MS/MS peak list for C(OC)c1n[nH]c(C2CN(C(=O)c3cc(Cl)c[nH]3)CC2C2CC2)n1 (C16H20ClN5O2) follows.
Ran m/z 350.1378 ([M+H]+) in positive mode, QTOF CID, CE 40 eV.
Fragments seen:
m/z (Th) | 110.097 | 122.097 | 127.990 | 133.077 | 134.085 | 160.087 | 162.103 | 163.124 | 191.130 | 194.129 | 217.109 | 223.156
Height | 295 | 196 | 397 | 550 | 291 | 195 | 999 | 939 | 574 | 292 | 206 | 988
CCS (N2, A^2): 185.0
